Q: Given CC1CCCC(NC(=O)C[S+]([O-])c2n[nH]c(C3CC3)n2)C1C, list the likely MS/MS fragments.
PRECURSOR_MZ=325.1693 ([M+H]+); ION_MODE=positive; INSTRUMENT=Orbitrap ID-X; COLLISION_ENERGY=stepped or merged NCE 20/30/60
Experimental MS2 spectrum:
+++ (30-100%): m/z 60.0442,126.1277,142.0434,182.0385
++ (5-30%): m/z 67.0540,68.0493,69.0332,69.0697,81.0697,95.0853,109.1012,110.0712,111.1168,154.0434,157.0305,169.0545,197.0494,199.0650,215.0601,325.1695
